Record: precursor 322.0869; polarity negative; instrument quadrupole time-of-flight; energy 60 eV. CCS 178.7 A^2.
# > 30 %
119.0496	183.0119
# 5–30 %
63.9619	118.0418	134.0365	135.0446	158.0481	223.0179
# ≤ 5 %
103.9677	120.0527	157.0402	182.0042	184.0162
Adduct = [M-H]-
Formula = C14H17N3O4S
Smiles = CC(C)(C)c1nc(NS(=O)(=O)c2ccc3c(c2)CCO3)no1
